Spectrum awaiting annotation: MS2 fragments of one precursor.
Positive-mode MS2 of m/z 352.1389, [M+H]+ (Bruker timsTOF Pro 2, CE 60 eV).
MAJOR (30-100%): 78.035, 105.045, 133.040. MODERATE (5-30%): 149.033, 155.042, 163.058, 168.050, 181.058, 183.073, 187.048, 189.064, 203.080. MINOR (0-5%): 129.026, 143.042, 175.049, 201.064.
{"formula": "C16H16F3N5O", "smiles": "Cn1cc(C#N)cc1C(=O)N1CCCC(c2ncc(C(F)(F)F)[nH]2)C1"}
